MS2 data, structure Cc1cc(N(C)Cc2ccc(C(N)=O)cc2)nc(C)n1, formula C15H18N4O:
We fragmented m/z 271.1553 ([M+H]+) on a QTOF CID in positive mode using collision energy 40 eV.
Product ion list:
LARGE	134.060,106.065
MEDIUM	271.155,138.103,136.087,108.068,97.076
SMALL	77.039
Ion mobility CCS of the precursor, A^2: 170.6
